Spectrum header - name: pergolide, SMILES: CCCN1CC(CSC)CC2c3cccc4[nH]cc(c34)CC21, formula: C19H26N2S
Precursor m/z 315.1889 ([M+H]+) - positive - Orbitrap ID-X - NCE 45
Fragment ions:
Peak m/z	abundance	ion
61.011	101	C2H5S+
72.081	221	C4H10N+
112.112	68	C7H14N+
130.065	70	C9H8N+
154.065	240	C11H8N+
155.073	57	C11H9N+
167.073	211	C12H9N+
168.081	86	C12H10N+
170.096	94	C12H12N+
179.086	67	C14H11+
180.081	210	C13H10N+
182.097	80	C13H12N+
193.089	208	C14H11N+
194.097	52	C14H12N+
196.112	133	C14H14N+
198.128	65	C14H16N+
208.112	1000	C15H14N+
210.128	118	C15H16N+
267.186	52	C18H23N2+
315.189	180	C19H27N2S+
